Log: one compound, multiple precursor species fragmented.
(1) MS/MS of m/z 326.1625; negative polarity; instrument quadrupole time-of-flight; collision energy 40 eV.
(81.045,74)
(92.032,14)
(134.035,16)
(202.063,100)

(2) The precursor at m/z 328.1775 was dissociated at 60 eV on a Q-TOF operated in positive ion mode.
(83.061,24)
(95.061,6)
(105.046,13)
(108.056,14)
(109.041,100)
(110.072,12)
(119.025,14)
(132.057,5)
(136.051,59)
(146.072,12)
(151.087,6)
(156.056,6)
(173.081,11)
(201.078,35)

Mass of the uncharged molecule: 327.1698 from 326.1625 as [M-H]-; 327.1702 from 328.1775 as [M+H]+.
FORMULA: C17H21N5O2
FRAGMENTS: from the [M-H]- precursor, 202.063 C10H8N3O2-; 134.035 C6H4N3O-; 81.045 C4H5N2-
SMILES: Cc1cc(C(=O)Nc2ccc(NC(=O)C3CC3)nc2)nn1C(C)C
